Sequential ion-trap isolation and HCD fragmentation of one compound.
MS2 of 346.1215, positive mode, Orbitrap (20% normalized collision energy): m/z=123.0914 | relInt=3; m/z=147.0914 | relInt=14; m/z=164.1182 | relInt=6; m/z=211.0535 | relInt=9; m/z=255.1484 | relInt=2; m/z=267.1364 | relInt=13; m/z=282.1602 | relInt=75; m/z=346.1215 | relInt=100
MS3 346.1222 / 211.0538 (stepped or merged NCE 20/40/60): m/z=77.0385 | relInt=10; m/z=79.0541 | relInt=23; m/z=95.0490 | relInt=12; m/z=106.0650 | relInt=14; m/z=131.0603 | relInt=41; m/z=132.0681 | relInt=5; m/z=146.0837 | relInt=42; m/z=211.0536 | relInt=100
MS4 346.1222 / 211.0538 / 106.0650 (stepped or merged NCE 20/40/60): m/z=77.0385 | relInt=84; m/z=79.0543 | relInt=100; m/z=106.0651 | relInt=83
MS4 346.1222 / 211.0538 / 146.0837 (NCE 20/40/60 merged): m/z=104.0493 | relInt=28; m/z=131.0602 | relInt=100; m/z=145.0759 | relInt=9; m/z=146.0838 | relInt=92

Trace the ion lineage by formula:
C17H20N3O3S+, minus C8H9NO gives C9H11N2O2S+, minus C2H3NO2S gives C7H8N+
C17H20N3O3S+, minus C8H9NO gives C9H11N2O2S+, minus HO2S gives C9H10N2+
ADDUCT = [M+H]+
FORMULA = C17H19N3O3S
SMILES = Cc1cc2c(cc1NC(=O)Cc1ccccc1)N(C)S(=O)(=O)N2C
